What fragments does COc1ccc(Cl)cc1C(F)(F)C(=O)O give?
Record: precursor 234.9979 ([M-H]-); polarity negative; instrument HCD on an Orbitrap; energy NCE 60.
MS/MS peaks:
s, above 30% of base peak	115.019; 160.998 [C7H4ClF2-]
m, 5-30%	65.003
